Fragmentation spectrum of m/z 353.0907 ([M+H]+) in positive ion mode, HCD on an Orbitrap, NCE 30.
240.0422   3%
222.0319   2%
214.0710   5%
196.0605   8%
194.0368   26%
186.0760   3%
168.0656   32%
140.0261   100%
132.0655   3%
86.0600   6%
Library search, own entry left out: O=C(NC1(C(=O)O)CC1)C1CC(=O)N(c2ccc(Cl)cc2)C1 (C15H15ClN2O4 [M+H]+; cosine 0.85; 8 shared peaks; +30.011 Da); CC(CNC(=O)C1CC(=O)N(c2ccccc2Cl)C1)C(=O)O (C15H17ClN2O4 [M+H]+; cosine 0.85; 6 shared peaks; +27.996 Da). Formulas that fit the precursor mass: C9H17ClN8O3S (+0.4 ppm), C16H17ClN2O5 (+2.3 ppm), C19H22Cl2S (+4.3 ppm); 63 CHNOPSFCl formulas within 5 ppm. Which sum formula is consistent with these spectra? C16H17ClN2O5. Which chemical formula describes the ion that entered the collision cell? C16H18ClN2O5+. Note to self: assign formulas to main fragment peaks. 194.0368 C10H9ClNO+; 168.0656 C8H10NO3+; 140.0261 C7H7ClN+. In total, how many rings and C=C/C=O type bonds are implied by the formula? 9. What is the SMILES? O=C(NC1(C(=O)O)CCOC1)C1CC(=O)N(c2ccccc2Cl)C1.
